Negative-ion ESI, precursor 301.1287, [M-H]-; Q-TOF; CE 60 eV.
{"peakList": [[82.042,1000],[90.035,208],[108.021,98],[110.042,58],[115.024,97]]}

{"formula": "C13H17F3N4O", "fragments": "108.021 C4H2N3O-, 90.035 C6H4N-", "smiles": "CC(C)n1nccc1NC(=O)N1CC2CC2(C(F)(F)F)C1", "name": "N-[1-(propan-2-yl)-1H-pyrazol-5-yl]-1-(trifluoromethyl)-3-azabicyclo[3.1.0]hexane-3-carboxamide"}
